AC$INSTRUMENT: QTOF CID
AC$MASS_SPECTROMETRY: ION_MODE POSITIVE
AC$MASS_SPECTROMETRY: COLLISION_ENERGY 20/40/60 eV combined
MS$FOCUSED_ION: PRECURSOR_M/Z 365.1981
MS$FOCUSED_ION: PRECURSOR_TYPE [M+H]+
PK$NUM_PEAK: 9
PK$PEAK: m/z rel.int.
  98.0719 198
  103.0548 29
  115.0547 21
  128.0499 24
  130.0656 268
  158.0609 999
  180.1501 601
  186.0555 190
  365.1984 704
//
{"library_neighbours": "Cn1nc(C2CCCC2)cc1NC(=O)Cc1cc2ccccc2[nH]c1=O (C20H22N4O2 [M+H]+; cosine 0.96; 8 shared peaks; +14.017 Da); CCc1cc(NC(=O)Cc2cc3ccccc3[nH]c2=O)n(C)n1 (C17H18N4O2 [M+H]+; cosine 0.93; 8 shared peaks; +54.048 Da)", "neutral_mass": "364.1899", "candidate_formulas": "C15H29ClF4N2O (+1.0 ppm), C21H24N4O2 (+2.5 ppm), C18H28ClF3N2 (+4.2 ppm), C14H21FN10O (+6.7 ppm), C21H29FO2S (+9.9 ppm); 49 CHNOPSFCl formulas within 10 ppm", "formula": "C21H24N4O2", "fragments": "180.1501 C10H18N3+, 158.0609 C10H8NO+, 130.0656 C9H8N+", "smiles": "Cn1nc(C2CCCCC2)cc1NC(=O)Cc1cc2ccccc2[nH]c1=O", "name": "N-(3-cyclohexyl-1-methyl-1H-pyrazol-5-yl)-2-(2-oxo-1,2-dihydroquinolin-3-yl)acetamide"}
